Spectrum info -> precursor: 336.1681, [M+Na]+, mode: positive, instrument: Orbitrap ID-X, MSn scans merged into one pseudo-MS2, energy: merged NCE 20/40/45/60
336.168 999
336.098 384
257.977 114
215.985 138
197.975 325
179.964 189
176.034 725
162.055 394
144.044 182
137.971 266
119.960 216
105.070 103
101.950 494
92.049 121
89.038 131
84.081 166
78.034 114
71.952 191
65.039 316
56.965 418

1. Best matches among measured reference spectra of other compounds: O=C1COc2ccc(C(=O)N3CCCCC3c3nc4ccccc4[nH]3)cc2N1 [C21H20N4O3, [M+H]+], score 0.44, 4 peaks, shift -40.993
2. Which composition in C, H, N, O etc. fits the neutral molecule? C18H23N3O2
3. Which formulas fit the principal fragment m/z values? 144.044 C9H6NO+, 92.049 C6H6N+, 89.038 C7H5+, 84.081 C5H10N+, 65.039 C5H5+
4. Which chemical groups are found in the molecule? amide; benzene ring
5. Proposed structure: Cc1nc(C2(NC(=O)CC(C)c3ccccc3)CCCC2)no1
